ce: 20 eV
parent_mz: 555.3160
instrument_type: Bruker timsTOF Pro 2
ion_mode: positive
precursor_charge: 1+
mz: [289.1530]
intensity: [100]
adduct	[2M+Na]+
neutral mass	266.1630
formula	C14H22N2O3
